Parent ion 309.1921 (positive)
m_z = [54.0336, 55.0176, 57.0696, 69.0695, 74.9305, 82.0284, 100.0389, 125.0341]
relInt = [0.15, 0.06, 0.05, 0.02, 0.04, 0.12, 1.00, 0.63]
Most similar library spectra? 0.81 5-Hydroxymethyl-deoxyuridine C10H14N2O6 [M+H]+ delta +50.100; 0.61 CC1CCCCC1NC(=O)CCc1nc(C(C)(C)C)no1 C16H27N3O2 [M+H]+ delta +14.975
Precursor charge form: [M+H]+
Provide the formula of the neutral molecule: C15H24N4O3
Q: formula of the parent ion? C15H25N4O3+
Major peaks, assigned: 125.0341 C5H5N2O2+, 82.0284 C4H4NO+, 57.0696 C4H9+, 55.0176 C3H3O+, 54.0336 C3H4N+
Translate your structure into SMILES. c1c(CNC(=O)NCC2CCC2)c(=O)[nH]c(=O)n1C(C)(C)C
MS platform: Orbitrap ID-X
Collision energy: NCE 60%
